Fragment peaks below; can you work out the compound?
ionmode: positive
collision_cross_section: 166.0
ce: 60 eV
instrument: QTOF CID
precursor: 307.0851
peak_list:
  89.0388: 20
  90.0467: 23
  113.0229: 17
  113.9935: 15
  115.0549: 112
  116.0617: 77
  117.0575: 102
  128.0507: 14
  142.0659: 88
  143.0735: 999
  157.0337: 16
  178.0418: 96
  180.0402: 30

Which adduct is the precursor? [M+H]+. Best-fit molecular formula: C15H15ClN2O3. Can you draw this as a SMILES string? C1C(C(=O)O)C1C(=O)NCCc1c[nH]c2ccc(Cl)cc12.
